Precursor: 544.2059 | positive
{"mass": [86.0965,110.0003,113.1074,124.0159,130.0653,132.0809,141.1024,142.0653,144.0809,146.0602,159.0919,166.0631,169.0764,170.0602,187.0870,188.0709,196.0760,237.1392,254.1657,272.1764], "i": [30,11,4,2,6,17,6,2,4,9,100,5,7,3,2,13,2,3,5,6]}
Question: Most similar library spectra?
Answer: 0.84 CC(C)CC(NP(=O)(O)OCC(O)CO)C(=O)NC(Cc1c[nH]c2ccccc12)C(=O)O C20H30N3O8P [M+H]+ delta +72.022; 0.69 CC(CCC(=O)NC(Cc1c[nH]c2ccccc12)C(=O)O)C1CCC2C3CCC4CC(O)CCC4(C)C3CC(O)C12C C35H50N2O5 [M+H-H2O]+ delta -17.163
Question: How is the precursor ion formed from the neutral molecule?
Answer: [M+H]+
Question: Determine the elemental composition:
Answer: C23H34N3O10P
Question: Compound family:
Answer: Carboxylic acids and derivatives / Amino acids, peptides, and analogues
Question: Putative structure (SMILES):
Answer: CC(C)CC(NP(=O)(O)OC1OC(C)C(O)C(O)C1O)C(=O)NC(Cc1c[nH]c2ccccc12)C(=O)O
Question: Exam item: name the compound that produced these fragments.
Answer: phosphoramidon
Question: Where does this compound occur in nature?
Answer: Streptomyces tanashiensis, Streptomyces mozunensis
Question: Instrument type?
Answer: Orbitrap ID-X
Question: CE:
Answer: NCE 60%
